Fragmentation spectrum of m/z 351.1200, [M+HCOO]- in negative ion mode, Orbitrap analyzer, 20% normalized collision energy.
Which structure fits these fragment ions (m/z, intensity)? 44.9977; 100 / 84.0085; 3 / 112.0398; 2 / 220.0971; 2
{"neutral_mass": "306.1216", "candidate_formulas": "C7H20ClFN6O4 (-0.2 ppm), C14H24FO2PS (-0.2 ppm), C15H18N2O5 (+0.7 ppm), C12H22ClF3O3 (+2.7 ppm), C8H21ClF2N6S (+4.2 ppm); 22 CHNOPSFCl formulas within 5 ppm", "formula": "C15H18N2O5", "rdbe": "8", "groups": "lactone, methoxy, urea, benzene ring, morpholine, pyrrolidine", "smiles": "O1C(=O)C2CC1CN2C(=O)NCc1ccc(OC)c(OC)c1"}
